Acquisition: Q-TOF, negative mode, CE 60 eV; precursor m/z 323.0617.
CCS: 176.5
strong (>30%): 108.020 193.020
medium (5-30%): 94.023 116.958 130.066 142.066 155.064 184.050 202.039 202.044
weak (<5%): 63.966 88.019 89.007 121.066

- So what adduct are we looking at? [M-H]-
- What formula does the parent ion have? C13H12FN4O3S-
- Write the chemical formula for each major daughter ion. 184.050 C10H6N3O-, 108.020 C4H2N3O-, 94.023 C6H3F-
- Looking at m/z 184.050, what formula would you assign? C10H6N3O-
- Predicted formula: C13H13FN4O3S
- Which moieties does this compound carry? amide, sulfonamide, benzene ring, pyrazole, aryl fluoride
- Which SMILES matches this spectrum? O=C(Nc1cn[nH]c1)c1ccc(F)c(S(=O)(=O)NC2CC2)c1
- Name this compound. 3-(cyclopropylsulfamoyl)-4-fluoro-N-(1H-pyrazol-4-yl)benzamide
